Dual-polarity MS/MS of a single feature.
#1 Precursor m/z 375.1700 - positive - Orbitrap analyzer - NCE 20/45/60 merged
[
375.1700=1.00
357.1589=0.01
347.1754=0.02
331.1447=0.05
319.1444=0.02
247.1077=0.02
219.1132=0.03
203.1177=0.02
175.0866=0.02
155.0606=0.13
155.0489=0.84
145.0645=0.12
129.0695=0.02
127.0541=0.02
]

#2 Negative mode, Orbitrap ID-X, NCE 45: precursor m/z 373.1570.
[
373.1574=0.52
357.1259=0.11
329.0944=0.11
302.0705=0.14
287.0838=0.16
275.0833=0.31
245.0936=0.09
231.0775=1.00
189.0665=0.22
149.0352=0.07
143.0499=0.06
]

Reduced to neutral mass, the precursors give 374.1627 from 375.1700 as [M+H]+, 374.1643 from 373.1570 as [M-H]-.
Best-fit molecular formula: C23H22N2O3
What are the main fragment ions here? from the [M-H]- precursor, 357.1259 C22H17N2O3-, 302.0705 C18H10N2O3-, 287.0838 C18H11N2O2-, 275.0833 C17H11N2O2-, 231.0775 C12H11N2O3-
Structure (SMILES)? c1cc(N2CCCCC2=O)c(OC)cc1NC(=O)c1cccc2ccccc12
